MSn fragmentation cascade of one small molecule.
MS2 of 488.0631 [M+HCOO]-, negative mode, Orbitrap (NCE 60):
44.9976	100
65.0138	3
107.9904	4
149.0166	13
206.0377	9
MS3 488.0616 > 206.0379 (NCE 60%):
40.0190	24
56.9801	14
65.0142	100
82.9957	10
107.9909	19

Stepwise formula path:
C18H22N3O7S3- -(C9H14O6S2)-> C9H8N3OS-
Question: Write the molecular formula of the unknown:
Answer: C17H21N3O5S3
Question: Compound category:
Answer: Carboxylic acid derivatives
Question: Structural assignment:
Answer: CN(C(=O)c1cc(-c2cccs2)n(C2CCS(=O)(=O)C2)n1)C1CCS(=O)(=O)C1
